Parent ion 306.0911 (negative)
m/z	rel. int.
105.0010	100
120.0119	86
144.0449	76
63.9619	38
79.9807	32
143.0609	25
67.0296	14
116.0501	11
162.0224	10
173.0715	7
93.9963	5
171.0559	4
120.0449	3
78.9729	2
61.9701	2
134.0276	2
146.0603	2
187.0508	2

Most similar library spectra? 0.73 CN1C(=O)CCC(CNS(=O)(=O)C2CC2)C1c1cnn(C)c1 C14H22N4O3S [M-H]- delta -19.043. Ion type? [M-H]-. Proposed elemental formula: C14H17N3O3S. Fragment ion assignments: 143.0609 C9H7N2-, 120.0119 C3H6NO2S-, 105.0010 C3H5O2S-, 79.9807 H2NO2S-, 63.9619 O2S-. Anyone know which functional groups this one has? alcohol; sulfonamide; benzene ring; pyrazole. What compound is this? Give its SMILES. O=S(=O)(NCC(O)c1ccc(-n2cccn2)cc1)C1CC1. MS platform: Orbitrap ID-X. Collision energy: 60% (normalized).
